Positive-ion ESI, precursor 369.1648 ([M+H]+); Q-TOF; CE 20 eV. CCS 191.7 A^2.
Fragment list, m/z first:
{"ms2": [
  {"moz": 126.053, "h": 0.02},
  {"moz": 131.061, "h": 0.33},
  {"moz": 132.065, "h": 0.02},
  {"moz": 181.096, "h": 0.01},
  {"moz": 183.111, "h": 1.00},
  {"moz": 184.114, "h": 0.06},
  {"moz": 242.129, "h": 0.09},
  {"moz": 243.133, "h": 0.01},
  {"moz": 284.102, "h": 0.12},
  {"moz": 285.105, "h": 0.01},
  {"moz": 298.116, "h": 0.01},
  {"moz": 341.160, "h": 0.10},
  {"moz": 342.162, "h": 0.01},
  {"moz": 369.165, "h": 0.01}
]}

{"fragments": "183.111 C7H14F3N2+", "formula": "C16H19F3N6O", "rdbe": "9", "smiles": "CC1CN(C(=O)Cc2ccc(-n3cnnn3)cc2)CCN1CC(F)(F)F"}
